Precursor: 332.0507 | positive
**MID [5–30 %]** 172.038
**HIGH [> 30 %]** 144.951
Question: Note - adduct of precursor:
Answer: [M+H-H2O]+
Question: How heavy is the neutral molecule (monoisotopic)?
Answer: 349.0539
Question: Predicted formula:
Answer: C17H16ClNO3S
Question: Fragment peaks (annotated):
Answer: 172.038 C10H6NO2+, 144.951 C5H2ClOS+
Question: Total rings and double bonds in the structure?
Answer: 10
Question: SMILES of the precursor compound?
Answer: CC(C)N1C(=O)C(O)(CC(=O)c2ccc(Cl)s2)c2ccccc21
Question: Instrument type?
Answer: Orbitrap ID-X
Question: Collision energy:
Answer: 60% (normalized)
